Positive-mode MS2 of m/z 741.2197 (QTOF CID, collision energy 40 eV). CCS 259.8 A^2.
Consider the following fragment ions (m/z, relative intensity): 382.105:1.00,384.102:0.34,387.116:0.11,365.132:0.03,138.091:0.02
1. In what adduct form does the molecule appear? [2M+Na]+
2. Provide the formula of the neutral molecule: C17H18ClN5O2
3. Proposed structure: CC1CN(C(=O)Nc2ccn(-c3ccc(C#N)cc3Cl)n2)CC1CO
4. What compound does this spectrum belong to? rac-(3R,4R)-N-[1-(2-chloro-4-cyanophenyl)-1H-pyrazol-3-yl]-3-(hydroxymethyl)-4-methylpyrrolidine-1-carboxamide
